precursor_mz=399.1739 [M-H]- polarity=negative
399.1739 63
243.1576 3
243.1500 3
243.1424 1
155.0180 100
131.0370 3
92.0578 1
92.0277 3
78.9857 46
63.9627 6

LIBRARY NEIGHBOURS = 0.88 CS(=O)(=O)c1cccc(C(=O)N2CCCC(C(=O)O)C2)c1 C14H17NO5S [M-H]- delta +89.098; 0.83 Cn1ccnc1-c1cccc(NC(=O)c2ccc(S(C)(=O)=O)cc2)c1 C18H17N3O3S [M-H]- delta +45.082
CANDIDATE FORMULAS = C22H28N2O3S (-2.2 ppm), C13H30FN6O3PS (-2.5 ppm), C18H24N8OS (+4.5 ppm), C15H22F2N8O3 (+7.2 ppm), C14H25ClN10O2 (-9.7 ppm); 109 CHNOPSFCl formulas within 10 ppm
FORMULA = C22H28N2O3S
PRECURSOR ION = C22H27N2O3S-
SMILES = CN(Cc1ccccc1NC(=O)c1cccc(S(C)(=O)=O)c1)C1CCCCC1
NAME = N-(2-{[cyclohexyl(methyl)amino]methyl}phenyl)-3-methanesulfonylbenzamide
INSTRUMENT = Bruker timsTOF Pro 2
COLLISION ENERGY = 40 eV
CCS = 198.2
